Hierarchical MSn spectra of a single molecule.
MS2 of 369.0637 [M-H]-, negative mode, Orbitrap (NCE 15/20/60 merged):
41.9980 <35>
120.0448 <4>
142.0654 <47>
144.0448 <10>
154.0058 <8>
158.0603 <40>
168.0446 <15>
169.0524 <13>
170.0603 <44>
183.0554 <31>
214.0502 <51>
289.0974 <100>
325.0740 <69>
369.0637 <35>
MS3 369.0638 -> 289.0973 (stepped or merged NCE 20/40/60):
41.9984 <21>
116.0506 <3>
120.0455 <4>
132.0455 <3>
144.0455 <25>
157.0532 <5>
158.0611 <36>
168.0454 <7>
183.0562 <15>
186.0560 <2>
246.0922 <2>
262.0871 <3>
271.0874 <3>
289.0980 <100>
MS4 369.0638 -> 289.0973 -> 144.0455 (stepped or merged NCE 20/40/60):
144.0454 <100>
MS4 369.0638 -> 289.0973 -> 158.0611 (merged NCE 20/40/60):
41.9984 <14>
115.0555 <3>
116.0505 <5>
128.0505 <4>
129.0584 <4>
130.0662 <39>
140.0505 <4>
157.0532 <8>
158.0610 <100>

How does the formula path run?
C19H14ClN2O4- -(CHClO2)-> C18H13N2O2- -(C9H7NO)-> C9H6NO-
C19H14ClN2O4- -(CHClO2)-> C18H13N2O2- -(C8H5NO)-> C10H8NO-
1. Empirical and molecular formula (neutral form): C19H15ClN2O4
2. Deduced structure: O=C(NC(Cc1cc(=O)[nH]c2ccccc12)C(=O)O)c1ccccc1Cl
